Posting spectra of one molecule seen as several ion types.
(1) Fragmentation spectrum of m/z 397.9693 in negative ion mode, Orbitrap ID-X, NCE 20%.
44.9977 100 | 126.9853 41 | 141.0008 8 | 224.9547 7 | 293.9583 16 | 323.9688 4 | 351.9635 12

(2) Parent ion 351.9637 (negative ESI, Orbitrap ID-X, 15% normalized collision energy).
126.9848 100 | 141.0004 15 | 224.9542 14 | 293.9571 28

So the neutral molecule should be 352.9711 from 397.9693 as [M+HCOO]-; 352.9710 from 351.9637 as [M-H]-.
1. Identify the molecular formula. C14H12BrNO3S
2. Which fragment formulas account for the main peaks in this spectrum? from the [M+HCOO]- precursor, 351.9635 C14H11BrNO3S-, 224.9547 C9H6BrO2-, 141.0008 C6H5O2S-, 126.9853 C5H3O2S-, 44.9977 CHO2-
3. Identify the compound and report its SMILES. O=C(COC(=O)c1ccsc1)NCc1ccc(Br)cc1
